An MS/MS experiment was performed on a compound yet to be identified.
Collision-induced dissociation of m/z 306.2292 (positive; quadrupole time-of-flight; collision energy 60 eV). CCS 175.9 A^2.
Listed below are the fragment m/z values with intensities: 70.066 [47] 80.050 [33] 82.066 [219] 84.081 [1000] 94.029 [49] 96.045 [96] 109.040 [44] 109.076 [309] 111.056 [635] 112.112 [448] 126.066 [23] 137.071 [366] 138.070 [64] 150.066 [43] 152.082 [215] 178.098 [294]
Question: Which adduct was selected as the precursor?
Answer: [M+H]+
Question: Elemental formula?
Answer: C16H27N5O
Question: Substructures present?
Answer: methoxy, tertiary amine, aniline nitrogen, piperazine, pyrrolidine, pyrimidine
Question: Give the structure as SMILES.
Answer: COc1cc(N2CCN(CCC3CCCN3C)CC2)ncn1
